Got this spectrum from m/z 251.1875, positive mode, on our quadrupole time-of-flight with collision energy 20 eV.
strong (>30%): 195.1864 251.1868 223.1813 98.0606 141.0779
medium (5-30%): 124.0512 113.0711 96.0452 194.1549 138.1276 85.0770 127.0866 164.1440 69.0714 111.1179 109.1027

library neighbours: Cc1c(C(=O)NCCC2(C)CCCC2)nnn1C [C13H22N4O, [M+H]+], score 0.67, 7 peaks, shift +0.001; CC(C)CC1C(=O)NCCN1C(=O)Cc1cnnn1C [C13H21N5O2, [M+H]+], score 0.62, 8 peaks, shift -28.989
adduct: [M+H]+
candidate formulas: C10H23FN4O2 (-1.1 ppm), C11H27N2O2P (-3.2 ppm), C13H22N4O (+3.4 ppm), C12H26O5 (+8.8 ppm); 5 CHNOPSFCl formulas within 10 ppm
formula: C13H22N4O
smiles: Cc1c(C(=O)NCC2CCCC2(C)C)nnn1C
name: N-[(2,2-dimethylcyclopentyl)methyl]-1,5-dimethyl-1H-1,2,3-triazole-4-carboxamide
